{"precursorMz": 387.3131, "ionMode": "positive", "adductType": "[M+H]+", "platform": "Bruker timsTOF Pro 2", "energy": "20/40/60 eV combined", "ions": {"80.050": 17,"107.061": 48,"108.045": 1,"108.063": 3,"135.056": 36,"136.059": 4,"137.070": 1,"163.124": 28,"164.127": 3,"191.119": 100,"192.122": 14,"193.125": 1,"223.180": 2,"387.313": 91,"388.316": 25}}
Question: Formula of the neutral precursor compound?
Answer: C23H38N4O
Question: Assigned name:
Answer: 1-[5-cyclopropyl-1-(2-methylpropyl)-1H-pyrazole-4-carbonyl]-4-[3-(pyrrolidin-1-yl)propyl]piperidine
Question: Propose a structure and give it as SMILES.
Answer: CC(C)Cn1ncc(C(=O)N2CCC(CCCN3CCCC3)CC2)c1C1CC1
